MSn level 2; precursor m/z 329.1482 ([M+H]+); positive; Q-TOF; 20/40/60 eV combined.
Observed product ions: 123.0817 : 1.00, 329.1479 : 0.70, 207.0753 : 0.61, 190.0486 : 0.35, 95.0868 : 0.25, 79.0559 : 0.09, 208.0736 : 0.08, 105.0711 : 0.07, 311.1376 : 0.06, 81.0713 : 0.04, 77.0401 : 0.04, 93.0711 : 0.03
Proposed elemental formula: C16H19F3N2O2. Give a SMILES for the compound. C1C(C(=O)NCc2cccc(OCC(F)(F)F)n2)C12CCCC2.
